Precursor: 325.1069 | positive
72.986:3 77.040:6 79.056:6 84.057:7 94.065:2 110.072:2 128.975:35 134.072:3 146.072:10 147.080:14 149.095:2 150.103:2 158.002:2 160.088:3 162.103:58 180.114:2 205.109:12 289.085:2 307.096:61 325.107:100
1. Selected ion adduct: [M+H]+
2. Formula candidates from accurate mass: C15H12F4N4 (-0.6 ppm), C14H17ClN4O3 (+2.2 ppm), C12H21FN2O3S2 (+5.7 ppm); 71 CHNOPSFCl formulas within 10 ppm
3. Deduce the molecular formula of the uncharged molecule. C14H17ClN4O3
4. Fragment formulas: 307.096 C14H16ClN4O2+, 162.103 C9H12N3+, 128.975 C5H2ClO2+
5. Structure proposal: Cn1cnnc1C1CC(O)C(CNC(=O)c2ccc(Cl)o2)C1
6. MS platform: Bruker timsTOF Pro 2
7. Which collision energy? 20/40/60 eV combined
8. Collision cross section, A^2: 257.3
